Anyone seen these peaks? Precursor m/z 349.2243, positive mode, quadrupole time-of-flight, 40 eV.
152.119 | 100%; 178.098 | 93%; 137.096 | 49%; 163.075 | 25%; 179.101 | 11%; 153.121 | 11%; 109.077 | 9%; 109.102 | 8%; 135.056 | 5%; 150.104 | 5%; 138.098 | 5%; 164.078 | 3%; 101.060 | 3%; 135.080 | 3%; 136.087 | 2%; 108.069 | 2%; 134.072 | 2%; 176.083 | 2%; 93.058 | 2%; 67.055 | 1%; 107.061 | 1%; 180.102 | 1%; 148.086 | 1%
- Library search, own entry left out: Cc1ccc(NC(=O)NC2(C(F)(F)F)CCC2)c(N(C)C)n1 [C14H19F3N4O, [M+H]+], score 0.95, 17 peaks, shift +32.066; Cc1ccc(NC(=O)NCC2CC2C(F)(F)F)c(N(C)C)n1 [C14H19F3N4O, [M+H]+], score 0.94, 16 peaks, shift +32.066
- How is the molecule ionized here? [M+H]+
- Determine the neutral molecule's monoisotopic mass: 348.2161
- What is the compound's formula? C18H28N4O3
- Identify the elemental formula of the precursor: C18H29N4O3+
- Which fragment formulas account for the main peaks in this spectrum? 178.098 C9H12N3O+; 163.075 C10H11O2+; 152.119 C8H14N3+; 137.096 C9H13O+; 109.077 C6H9N2+
- Elucidated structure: Cc1ccc(NC(=O)NC(C)C2CC(C(=O)O)C2(C)C)c(N(C)C)n1
